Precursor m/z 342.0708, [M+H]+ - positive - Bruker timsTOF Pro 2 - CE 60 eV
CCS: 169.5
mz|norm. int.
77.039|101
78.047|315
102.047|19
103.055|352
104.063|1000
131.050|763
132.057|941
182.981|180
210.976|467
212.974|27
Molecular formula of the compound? C15H20BrNO3
Top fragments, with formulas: 132.057 C9H8O+, 131.050 C9H7O+, 104.063 C8H8+
Which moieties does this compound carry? alcohol; methoxy; tertiary amine; benzene ring; pyrrolidine; aryl bromide
Top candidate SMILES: OCC1CC(OC)CN1Cc1cc(Br)cc2c1OCC2
